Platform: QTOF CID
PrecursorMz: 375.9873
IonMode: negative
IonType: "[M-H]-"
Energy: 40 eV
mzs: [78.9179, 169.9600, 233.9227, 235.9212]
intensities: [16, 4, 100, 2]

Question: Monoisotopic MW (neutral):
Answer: 376.9933
Question: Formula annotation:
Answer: C13H16BrNO5S
Question: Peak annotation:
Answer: 233.9227 C6H5BrNO2S-; 78.9179 Br-
Question: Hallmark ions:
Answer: 78.9179 = bromide
Question: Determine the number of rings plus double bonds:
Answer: 6
Question: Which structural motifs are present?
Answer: carboxylic acid, sulfonamide, benzene ring, aryl bromide
Question: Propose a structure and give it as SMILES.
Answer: O=C(O)C1(CNS(=O)(=O)c2cccc(Br)c2)CCOCC1
